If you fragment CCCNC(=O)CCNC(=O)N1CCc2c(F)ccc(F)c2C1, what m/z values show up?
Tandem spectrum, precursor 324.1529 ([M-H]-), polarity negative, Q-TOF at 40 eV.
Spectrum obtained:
5-30%: 113.020, 141.053, 148.057, 183.009
30-100%: 100.078
